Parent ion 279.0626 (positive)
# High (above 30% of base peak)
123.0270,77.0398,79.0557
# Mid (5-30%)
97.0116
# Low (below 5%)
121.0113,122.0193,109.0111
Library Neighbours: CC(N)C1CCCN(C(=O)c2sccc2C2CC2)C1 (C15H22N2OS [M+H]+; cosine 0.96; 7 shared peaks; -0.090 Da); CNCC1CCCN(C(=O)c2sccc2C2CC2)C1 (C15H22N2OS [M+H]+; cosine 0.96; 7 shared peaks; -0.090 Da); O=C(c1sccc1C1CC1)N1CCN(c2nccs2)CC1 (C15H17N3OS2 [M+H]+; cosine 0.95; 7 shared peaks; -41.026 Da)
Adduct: [M+H]+
Formula: C13H14N2OS2
Smiles: Cc1nc(NC(=O)c2sccc2C2CC2)sc1C
Name: 3-cyclopropyl-N-(4,5-dimethyl-1,3-thiazol-2-yl)thiophene-2-carboxamide
Instrument: Bruker timsTOF Pro 2
Collision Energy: 60 eV
Ccs: 161.1
